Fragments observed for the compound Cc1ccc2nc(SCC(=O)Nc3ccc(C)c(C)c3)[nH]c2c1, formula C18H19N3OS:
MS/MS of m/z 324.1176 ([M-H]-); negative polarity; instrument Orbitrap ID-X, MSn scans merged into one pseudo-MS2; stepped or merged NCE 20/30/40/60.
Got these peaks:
strong (>30%): 131.061 175.033 203.028 250.135
medium (5-30%): 145.065 146.072 163.033 324.117
